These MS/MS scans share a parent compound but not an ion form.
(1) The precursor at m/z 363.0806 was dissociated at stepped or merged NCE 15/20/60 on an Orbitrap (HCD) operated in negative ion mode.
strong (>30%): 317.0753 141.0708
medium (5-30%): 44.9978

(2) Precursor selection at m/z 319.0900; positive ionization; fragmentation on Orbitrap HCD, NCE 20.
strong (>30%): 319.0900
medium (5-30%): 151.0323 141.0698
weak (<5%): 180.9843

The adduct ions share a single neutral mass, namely 318.0824 from 363.0806 as [M+HCOO]-; 318.0827 from 319.0900 as [M+H]+.
1. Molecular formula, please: C19H14N2OS
2. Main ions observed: from the [M+HCOO]- precursor, 317.0753 C19H13N2OS-; 141.0708 C11H9-
3. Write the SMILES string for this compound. O=C(Cc1cccc2ccccc12)Nc1ccc2scnc2c1
